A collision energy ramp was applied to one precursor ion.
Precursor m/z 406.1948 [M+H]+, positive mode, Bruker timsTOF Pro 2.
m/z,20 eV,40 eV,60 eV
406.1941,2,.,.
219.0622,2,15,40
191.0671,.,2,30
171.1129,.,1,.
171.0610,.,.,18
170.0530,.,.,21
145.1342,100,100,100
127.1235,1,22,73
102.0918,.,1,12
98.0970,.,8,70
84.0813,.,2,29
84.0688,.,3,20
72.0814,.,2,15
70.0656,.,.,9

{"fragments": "219.0622 C13H9F2O+; 191.0671 C12H9F2+; 171.0610 C12H8F+; 145.1342 C7H17N2O+; 127.1235 C7H15N2+; 102.0918 C5H12NO+; 98.0970 C6H12N+; 84.0813 C5H10N+", "formula": "C21H25F2N3O3", "smiles": "CC(O)CN1CCN(C(=O)NCc2ccc(Oc3ccccc3F)c(F)c2)CC1"}
